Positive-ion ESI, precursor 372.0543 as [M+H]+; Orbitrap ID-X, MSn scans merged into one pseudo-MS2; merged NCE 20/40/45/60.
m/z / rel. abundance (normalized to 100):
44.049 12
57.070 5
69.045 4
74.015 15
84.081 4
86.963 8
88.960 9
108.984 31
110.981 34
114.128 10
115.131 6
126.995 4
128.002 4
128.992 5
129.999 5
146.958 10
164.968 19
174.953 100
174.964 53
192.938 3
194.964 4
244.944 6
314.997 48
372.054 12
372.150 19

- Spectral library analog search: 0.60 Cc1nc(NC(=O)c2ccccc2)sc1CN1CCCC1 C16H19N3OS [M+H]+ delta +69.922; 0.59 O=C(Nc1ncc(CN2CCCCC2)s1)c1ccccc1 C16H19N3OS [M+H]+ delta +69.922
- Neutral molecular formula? C15H16Cl3N5
- Compound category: Diazinanes / Piperazines
- Molecular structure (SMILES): CN1CCN(c2ncc(-c3cc(Cl)cc(Cl)c3Cl)c(N)n2)CC1
- Which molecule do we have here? Sipatrigine
